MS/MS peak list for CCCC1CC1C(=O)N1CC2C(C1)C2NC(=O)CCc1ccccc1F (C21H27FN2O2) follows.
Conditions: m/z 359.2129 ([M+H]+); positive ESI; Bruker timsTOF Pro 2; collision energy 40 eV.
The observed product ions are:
70.065 23 C4H8N+
82.065 100 C5H8N+
83.086 12 C6H11+
99.092 15 C5H11N2+
103.055 16
109.045 14 C7H6F+
111.081 24 C7H11O+
123.061 85 C8H8F+
CCS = 197.8
